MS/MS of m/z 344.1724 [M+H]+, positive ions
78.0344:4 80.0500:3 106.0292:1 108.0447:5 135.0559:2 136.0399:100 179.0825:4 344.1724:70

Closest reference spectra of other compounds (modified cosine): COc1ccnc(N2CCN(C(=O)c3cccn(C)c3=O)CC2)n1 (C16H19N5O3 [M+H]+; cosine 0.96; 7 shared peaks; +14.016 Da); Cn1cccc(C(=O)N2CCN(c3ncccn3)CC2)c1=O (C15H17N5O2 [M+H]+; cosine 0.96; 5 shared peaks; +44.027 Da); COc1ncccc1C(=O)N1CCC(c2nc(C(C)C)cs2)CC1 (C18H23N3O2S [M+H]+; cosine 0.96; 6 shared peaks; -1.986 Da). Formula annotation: C17H21N5O3. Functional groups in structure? amide; pyridine; piperazine; pyrimidine. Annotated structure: CCOc1ccnc(N2CCN(C(=O)c3cccn(C)c3=O)CC2)n1. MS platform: Bruker timsTOF Pro 2. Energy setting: 20/40/60 eV combined. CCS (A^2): 177.2.
